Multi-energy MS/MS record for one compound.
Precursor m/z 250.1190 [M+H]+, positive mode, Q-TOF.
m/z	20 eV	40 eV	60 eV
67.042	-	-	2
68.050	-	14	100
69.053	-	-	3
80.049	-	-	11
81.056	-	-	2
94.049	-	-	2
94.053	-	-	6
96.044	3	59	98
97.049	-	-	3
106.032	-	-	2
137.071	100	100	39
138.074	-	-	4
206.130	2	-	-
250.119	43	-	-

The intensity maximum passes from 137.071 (C7H9N2O+) at low energy to 68.050 (C4H6N+) at high energy.
FRAGMENTS: 137.071 C7H9N2O+; 96.044 C5H6NO+; 80.049 C5H6N+; 68.050 C4H6N+
FORMULA: C12H15N3O3
SMILES: COc1ncnc2c1CN(C1CCOC1=O)CC2
